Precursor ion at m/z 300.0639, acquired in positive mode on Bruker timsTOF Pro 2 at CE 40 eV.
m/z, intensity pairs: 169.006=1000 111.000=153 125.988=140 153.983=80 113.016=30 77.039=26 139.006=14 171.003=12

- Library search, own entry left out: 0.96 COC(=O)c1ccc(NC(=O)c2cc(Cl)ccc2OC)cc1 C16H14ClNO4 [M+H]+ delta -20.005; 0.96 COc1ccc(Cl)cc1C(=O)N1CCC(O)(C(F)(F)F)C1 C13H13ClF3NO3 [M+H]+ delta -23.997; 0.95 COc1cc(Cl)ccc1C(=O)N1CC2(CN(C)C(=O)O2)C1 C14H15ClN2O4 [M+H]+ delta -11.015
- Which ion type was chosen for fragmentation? [M+H]+
- Formulas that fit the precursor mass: C13H14ClNO5 (+1.9 ppm), C19H9NO3 (-5.4 ppm), C16H10FNO4 (-9.2 ppm); 53 CHNOPSFCl formulas within 10 ppm
- What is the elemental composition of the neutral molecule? C13H14ClNO5
- Which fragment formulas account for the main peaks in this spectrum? 169.006 C8H6ClO2+, 153.983 C7H3ClO2+, 125.988 C6H3ClO+, 113.016 C6H6Cl+, 111.000 C6H4Cl+
- Unsaturation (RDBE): 7
- Identify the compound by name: 4-(5-chloro-2-methoxybenzoyl)morpholine-2-carboxylic acid
- Putative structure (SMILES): COc1ccc(Cl)cc1C(=O)N1CCOC(C(=O)O)C1
